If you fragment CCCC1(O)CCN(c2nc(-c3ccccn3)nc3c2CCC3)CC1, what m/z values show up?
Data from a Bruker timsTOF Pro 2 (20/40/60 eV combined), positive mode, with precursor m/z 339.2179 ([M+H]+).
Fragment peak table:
strong (>30%): 225.1141 339.2188
medium (5-30%): 94.0654 121.0764 196.0875 321.2076
weak (<5%): 213.1135
Ion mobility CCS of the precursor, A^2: 186.8
